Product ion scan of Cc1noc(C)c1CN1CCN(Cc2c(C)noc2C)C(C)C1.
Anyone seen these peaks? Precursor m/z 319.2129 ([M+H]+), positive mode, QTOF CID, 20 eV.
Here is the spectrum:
s > 30 %	110.061 [C6H8NO+] / 210.161 [C11H20N3O+]
m 5–30 %	68.050 [C4H6N+] / 101.108 [C5H13N2+] / 208.145 [C11H18N3O+] / 319.213 [C17H27N4O2+]
w ≤ 5 %	99.092 [C5H11N2+]
CCS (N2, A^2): 183.0
